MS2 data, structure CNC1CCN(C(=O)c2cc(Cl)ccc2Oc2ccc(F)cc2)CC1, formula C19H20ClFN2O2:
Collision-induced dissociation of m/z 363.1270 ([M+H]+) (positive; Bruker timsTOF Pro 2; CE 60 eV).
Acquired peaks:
big peaks [30-100%]: m/z 157.046 [C11H6F+], 186.048, 214.043, 249.012 [C13H7ClFO2+]
mid-size peaks [5-30%]: m/z 185.041 [C12H6FO+], 213.036 [C13H6FO2+]
small peaks [0-5%]: m/z 173.016, 193.022 [C11H7ClF+]
